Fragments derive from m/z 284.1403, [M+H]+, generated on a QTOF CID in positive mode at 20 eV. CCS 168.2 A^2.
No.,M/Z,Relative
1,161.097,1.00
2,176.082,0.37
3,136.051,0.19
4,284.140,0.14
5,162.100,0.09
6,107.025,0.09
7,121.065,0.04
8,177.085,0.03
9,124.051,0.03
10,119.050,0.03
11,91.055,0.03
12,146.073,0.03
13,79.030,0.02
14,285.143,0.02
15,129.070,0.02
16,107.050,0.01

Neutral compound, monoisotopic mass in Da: 283.1321. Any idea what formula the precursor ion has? C16H18N3O2+. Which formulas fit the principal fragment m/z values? 176.082 C9H10N3O+; 161.097 C11H13O+; 136.051 C6H6N3O+. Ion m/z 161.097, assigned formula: C11H13O+. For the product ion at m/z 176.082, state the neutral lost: C7H8O. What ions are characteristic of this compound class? 91.055 = benzyl/tropylium. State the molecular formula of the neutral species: C16H17N3O2. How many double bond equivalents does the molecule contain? 10. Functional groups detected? amide; methoxy; benzene ring; pyrrolidine. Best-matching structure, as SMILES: COc1ccc(C2CCN(C(=O)c3cnccn3)C2)cc1. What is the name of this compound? 2-[3-(4-methoxyphenyl)pyrrolidine-1-carbonyl]pyrazine.
